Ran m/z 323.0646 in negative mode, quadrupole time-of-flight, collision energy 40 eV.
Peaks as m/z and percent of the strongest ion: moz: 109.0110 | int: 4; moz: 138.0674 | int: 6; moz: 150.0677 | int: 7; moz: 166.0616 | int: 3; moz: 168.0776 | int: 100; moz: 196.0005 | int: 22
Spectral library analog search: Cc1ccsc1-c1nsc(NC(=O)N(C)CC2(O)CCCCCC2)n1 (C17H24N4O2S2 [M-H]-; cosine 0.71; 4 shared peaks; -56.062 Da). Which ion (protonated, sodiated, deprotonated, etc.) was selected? [M-H]-. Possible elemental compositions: C13H16N4O2S2 (+1.3 ppm), C10H9FN8O4 (-3.7 ppm), C23H13Cl (+4.0 ppm); 91 CHNOPSFCl formulas within 10 ppm. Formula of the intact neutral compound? C13H16N4O2S2. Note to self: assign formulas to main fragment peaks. 196.0005 C7H6N3S2-. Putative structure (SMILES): c1csc(-c2nsc(NC(=O)N3CCCC3CO)n2)c1C.
